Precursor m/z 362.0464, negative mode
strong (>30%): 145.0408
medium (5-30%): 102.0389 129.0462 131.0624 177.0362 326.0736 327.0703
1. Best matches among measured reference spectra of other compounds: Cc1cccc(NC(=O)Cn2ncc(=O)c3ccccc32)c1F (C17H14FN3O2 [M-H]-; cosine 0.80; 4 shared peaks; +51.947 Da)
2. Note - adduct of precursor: [M+Cl]-
3. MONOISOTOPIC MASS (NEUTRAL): 327.0775
4. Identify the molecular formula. C17H14ClN3O2
5. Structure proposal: C(=O)(Cn1ncc(=O)c2ccccc21)Nc1cccc(Cl)c1C
6. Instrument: Bruker timsTOF Pro 2
7. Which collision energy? 40 eV
8. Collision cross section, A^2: 260.6
